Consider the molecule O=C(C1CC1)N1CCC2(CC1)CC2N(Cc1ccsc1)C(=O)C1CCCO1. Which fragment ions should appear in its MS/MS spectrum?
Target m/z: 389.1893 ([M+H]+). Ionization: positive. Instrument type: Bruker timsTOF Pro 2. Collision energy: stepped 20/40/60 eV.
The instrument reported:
97.011 100 C5H5S+
291.169 30
223.145 29 C12H19N2O2+
389.190 29 C21H29N2O3S+
176.108 11 C11H14NO+
108.082 10 C7H10N+
321.164 9 C17H25N2O2S+
126.038 5 C6H8NS+
178.124 5 C11H16NO+
193.134 5 C11H17N2O+
110.097 3 C7H12N+
303.153 3 C17H23N2OS+
CCS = 187.9
